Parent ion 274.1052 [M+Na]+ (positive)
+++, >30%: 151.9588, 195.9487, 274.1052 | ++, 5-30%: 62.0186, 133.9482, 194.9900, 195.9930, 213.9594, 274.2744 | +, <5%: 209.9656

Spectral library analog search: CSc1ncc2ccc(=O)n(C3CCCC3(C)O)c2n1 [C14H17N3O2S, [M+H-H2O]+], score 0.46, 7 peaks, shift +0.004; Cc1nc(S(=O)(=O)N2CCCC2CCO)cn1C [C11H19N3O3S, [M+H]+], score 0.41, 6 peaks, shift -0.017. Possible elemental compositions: C13H17NO4 (+0.9 ppm), C10H18FNO5 (-3.7 ppm), C8H18ClN5O2 (+4.3 ppm), C14H13N5 (-4.4 ppm), C7H18N5O3P (+5.0 ppm); 6 CHNOPSFCl formulas within 5 ppm. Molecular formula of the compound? C13H17NO4. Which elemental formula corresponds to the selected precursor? C13H17NNaO4+. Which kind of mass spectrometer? Orbitrap ID-X. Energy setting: 20% (normalized).
